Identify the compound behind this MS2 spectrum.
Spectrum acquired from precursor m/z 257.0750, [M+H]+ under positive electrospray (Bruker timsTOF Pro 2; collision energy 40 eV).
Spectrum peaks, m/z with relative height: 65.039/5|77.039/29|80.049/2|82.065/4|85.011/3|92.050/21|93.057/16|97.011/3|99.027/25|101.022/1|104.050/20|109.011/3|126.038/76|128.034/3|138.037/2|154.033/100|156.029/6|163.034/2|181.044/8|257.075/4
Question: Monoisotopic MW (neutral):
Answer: 256.0670
Question: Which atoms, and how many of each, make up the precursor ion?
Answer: C14H13N2OS+
Question: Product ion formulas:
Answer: 181.044 C8H9N2OS+; 77.039 C6H5+; 65.039 C5H5+
Question: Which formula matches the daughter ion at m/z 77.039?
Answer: C6H5+
Question: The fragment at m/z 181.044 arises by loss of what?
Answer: C6H4
Question: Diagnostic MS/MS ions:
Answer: 77.039 = phenyl
Question: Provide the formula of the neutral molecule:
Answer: C14H12N2OS
Question: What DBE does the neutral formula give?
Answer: 10
Question: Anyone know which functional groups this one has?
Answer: benzene ring; thiophene; pyrimidine
Question: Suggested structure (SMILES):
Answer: Cc1sc2ncnc(Oc3ccccc3)c2c1C
